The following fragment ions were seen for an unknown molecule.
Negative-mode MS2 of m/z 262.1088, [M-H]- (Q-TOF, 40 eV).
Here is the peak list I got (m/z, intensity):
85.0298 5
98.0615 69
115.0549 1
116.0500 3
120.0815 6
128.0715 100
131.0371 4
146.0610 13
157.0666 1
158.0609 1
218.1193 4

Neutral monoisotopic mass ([M-H]-): 262.1088 + 1.0073 = 263.1161 Da
Searched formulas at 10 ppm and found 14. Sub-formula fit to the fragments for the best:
C14H17NO4 +1.2 ppm, 100%
C7H14FN7O3 +7.1 ppm, 100%
C12H14FN5O -8.2 ppm, 98%
Result: C14H17NO4 (+1.2 ppm, RDBE 7). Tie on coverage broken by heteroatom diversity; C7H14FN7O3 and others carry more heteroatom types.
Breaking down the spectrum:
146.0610 C9H8NO-, loss of C5H8O3
128.0715 C6H10NO2-, loss of C8H6O2
120.0815 C8H10N-, loss of C6H6O4
98.0615 C5H8NO-, loss of C9H8O3
85.0298 C4H5O2-, loss of C10H11NO2
Cleaved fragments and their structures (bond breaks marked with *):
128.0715 *N(C)C(=O)C1CCOC1
120.0815 *c1cccc(N(*)C)c1C
Structure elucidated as Cc1c(C(=O)O)cccc1N(C)C(=O)C1CCOC1; its formula is C14H17NO4.
